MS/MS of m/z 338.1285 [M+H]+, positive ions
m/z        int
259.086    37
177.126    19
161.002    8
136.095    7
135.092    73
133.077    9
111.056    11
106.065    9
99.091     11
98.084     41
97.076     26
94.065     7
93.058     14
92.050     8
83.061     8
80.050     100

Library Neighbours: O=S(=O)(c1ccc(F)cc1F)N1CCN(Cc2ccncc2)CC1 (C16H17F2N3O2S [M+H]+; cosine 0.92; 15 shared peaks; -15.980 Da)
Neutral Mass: 337.1209
Formula: C14H19N5O3S
Fragments: 259.086 C9H15N4O3S+, 135.092 C8H11N2+, 133.077 C8H9N2+, 106.065 C7H8N+, 98.084 C5H10N2+, 97.076 C5H9N2+, 93.058 C6H7N+, 80.050 C5H6N+
Name: 5-methyl-4-({4-[(pyridin-4-yl)methyl]piperazin-1-yl}sulfonyl)-1,2-oxazol-3-amine
Smiles: Cc1onc(N)c1S(=O)(=O)N1CCN(Cc2ccncc2)CC1
Instrument: Bruker timsTOF Pro 2
Collision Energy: 40 eV
Ccs: 172.2
